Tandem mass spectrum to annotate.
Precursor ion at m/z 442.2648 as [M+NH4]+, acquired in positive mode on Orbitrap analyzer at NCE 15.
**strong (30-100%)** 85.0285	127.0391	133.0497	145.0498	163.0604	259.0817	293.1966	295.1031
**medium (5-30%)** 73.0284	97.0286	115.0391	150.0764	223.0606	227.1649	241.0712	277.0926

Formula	C19H36O10
Smiles	CCCCCCCCOC1OC(COC2OCC(O)C(O)C2O)C(O)C(O)C1O
Name	(2R,3R,4S,5S,6R)-2-octoxy-6-[[(2S,3R,4S,5R)-3,4,5-trihydroxyoxan-2-yl]oxymethyl]oxane-3,4,5-triol
